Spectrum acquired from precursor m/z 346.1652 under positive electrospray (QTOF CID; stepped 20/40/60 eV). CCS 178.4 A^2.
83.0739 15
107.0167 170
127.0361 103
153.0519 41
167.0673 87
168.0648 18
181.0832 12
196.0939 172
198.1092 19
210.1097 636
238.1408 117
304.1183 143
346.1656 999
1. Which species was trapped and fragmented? [M+H]+
2. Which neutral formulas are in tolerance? C17H25F2NO2S (+1.5 ppm), C9H25Cl2N9O (+5.8 ppm), C15H19N7O3 (+8.7 ppm); 50 CHNOPSFCl formulas within 10 ppm
3. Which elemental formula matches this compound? C17H25F2NO2S
4. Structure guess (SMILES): CC(C)S(=O)(=O)CCCN1CCCC(c2cc(F)ccc2F)C1
